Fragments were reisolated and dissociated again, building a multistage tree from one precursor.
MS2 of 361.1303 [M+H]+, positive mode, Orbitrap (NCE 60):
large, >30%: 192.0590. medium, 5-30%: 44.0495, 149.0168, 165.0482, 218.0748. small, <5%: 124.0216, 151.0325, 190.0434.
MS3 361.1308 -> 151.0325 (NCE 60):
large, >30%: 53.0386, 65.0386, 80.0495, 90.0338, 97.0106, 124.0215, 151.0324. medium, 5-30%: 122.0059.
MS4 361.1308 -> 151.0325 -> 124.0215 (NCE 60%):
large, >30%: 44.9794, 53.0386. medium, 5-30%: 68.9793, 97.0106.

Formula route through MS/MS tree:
C15H20F3N4OS+ -(C8H13F3N2O)-> C7H7N2S+ -(CHN)-> C6H6NS+
{"formula": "C15H19F3N4OS", "smiles": "Cc1cc2c(N3CCN(CC(C)(O)C(F)(F)F)CC3)ncnc2s1"}
